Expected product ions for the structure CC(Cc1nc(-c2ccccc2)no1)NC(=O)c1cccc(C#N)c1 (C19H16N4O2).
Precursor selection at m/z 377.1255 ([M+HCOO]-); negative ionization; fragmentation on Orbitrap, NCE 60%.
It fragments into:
41.998 | 100 = CNO-; 56.014 | 75; 44.998 | 29;
159.056 | 21 = C9H7N2O-; 102.035 | 14 = C7H4N-
